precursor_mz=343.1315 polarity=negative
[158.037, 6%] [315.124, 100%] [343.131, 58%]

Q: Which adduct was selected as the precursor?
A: [M-H]-
Q: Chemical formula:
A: C19H16N6O
Q: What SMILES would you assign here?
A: C(c1ccc(C(=O)Nc2cccc(-n3cnnn3)c2)cc1)n1cccc1
Q: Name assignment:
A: 4-[(1H-pyrrol-1-yl)methyl]-N-[3-(1H-1,2,3,4-tetrazol-1-yl)phenyl]benzamide
Q: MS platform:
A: Bruker timsTOF Pro 2
Q: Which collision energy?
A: 20 eV
Q: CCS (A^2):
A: 198.8
